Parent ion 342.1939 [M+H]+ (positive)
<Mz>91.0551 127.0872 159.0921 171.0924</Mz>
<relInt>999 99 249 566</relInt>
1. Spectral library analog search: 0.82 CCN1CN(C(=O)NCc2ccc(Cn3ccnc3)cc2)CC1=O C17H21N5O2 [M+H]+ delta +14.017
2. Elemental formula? C18H23N5O2
3. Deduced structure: CC1CN(C(=O)NCc2ccc(Cn3ccnc3)cc2)CC(=O)N1C
4. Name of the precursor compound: N-({4-[(1H-imidazol-1-yl)methyl]phenyl}methyl)-3,4-dimethyl-5-oxopiperazine-1-carboxamide
5. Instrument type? Bruker timsTOF Pro 2
6. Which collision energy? stepped 20/40/60 eV
7. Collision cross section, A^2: 189.8
